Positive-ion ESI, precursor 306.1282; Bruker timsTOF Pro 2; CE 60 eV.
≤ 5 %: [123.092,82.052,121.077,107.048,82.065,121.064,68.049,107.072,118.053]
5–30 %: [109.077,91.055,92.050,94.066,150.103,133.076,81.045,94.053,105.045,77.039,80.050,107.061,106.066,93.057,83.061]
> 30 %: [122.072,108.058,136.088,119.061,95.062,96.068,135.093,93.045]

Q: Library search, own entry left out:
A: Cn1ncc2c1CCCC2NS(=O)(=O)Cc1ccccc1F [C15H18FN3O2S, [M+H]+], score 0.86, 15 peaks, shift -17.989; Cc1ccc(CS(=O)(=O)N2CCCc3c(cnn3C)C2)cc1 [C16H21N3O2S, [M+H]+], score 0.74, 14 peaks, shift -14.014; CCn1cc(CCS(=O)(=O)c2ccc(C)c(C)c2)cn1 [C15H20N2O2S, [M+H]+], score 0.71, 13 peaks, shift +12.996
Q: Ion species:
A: [M+H]+
Q: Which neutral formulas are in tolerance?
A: C12H20FN3O3S (-0.1 ppm), C20H16FNO (-2.2 ppm), C15H19N3O2S (+3.7 ppm); 42 CHNOPSFCl formulas within 10 ppm
Q: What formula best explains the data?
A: C15H19N3O2S
Q: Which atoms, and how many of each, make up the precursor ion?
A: C15H20N3O2S+
Q: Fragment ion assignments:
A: 136.088 C7H10N3+, 122.072 C6H8N3+, 119.061 C7H7N2+
Q: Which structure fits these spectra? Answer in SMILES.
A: c12cn(C)nc1CCCC2NS(=O)(=O)Cc1ccccc1
Q: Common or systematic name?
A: N-(2-methyl-4,5,6,7-tetrahydro-2H-indazol-4-yl)-1-phenylmethanesulfonamide
